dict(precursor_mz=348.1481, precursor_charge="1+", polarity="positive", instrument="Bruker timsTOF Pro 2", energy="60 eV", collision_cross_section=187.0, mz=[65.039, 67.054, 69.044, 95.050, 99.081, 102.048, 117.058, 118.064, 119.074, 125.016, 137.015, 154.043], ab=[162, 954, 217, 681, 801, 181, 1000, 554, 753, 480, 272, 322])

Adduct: [M+H]+
Neutral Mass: 347.1401
Candidate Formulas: C18H22ClN3O2 (+2.2 ppm), C24H17N3 (-4.1 ppm), C13H19F6N3O (-6.9 ppm), C9H23F2N7OS2 (+10.0 ppm); 66 CHNOPSFCl formulas within 10 ppm
Formula: C18H22ClN3O2
Fragments: 119.074 C8H9N+; 117.058 C8H7N+; 99.081 C6H11O+; 95.050 C6H7O+; 67.054 C5H7+
Diagnostic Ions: 125.016 = chlorobenzyl
Groups: amide, methoxy, benzene ring, imidazole, aryl chloride
Smiles: c1cc(C(CNC(=O)C2(OC)CCCC2)n2ccnc2)ccc1Cl
